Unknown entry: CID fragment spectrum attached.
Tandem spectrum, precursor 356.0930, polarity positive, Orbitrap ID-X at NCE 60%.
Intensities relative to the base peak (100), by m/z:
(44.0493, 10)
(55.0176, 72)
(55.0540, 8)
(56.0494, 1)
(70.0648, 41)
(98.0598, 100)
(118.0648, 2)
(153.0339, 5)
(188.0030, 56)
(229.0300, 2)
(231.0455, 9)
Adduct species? [M+H]+. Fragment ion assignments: 188.0030 C8H8Cl2N+, 98.0598 C5H8NO+, 70.0648 C4H8N+, 55.0176 C3H3O+, 44.0493 C2H6N+. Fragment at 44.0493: C2H6N+. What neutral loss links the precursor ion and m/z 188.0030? C8H12N2O2. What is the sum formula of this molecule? C16H19Cl2N3O2. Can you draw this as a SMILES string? O=C1CCCC(C(=O)N2CCN(c3c(Cl)cccc3Cl)CC2)N1.
